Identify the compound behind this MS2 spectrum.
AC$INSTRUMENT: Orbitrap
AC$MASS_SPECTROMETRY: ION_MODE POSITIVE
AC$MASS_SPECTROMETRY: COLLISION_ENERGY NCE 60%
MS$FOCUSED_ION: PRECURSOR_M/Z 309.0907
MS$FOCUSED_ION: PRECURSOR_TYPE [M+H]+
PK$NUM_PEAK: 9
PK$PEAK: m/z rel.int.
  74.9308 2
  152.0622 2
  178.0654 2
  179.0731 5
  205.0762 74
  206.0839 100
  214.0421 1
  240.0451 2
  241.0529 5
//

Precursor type [M+H]+; M(neutral) = 309.0907 - 1.0073 = 308.0834 Da.
Q: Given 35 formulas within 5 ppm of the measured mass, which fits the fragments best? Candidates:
C12H10F2N6O2 +0.3 ppm, 99%
C17H13ClN4 +1.8 ppm, 99%
C7H11ClF2N10 +3.1 ppm, 99%
Parsimony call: C17H13ClN4 (+1.8 ppm, RDBE 13) beats C12H10F2N6O2, which covers the fragments equally but needs more heteroatom kinds.
Can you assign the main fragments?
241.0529 C14H10ClN2+, loss of C3H4N2
206.0839 C14H10N2+, loss of C3H4ClN2
205.0762 C14H9N2+, loss of C3H5ClN2
Annotated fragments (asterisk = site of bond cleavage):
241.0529 *C(c1cccc(Cl)c1)c1ccc2nc[nH]c2c1
206.0839 *c1cccc(C(*)c2ccc3nc[nH]c3c2)c1
205.0762 *c1cccc(C(*)c2ccc3nc[nH]c3c2)c1
The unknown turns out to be Liarozole; its formula is C17H13ClN4 and its SMILES is Clc1cccc(C(c2ccc3nc[nH]c3c2)n2ccnc2)c1.
Chemical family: Organoheterocyclic compounds / Benzimidazoles
